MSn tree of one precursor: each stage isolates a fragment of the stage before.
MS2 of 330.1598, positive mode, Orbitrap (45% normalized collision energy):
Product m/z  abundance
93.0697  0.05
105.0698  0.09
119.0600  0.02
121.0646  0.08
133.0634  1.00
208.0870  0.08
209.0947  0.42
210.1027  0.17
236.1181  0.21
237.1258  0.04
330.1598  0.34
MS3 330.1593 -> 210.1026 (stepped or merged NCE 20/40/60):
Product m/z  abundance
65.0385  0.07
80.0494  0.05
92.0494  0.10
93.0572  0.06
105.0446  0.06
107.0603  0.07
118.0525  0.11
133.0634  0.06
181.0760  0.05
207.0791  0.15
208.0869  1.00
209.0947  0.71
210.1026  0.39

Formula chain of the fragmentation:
C21H20N3O+ -(C8H8O)-> C13H12N3+
Q: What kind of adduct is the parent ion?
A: [M+H]+
Q: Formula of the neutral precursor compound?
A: C21H19N3O
Q: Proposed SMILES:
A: c1ccc(Nc2nc3ccccc3n2CCOc2ccccc2)cc1
